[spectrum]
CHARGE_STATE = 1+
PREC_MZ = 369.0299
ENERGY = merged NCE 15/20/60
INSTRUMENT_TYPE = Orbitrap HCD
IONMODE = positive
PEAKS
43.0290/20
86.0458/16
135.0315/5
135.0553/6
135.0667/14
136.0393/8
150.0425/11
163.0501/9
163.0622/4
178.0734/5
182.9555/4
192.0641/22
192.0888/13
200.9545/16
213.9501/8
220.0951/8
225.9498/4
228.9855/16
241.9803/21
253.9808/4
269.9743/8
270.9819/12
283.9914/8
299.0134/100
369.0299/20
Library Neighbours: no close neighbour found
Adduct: [M+H]+
Formula: C12H13BrN6O3
Smiles: n1nnc(N)n1N=Cc1cc(OCC)c(OC(C)=O)cc1Br
Name: 4-{[(5-amino-1H-tetraazol-1-yl)imino]methyl}-5-bromo-2-ethoxyphenyl acetate
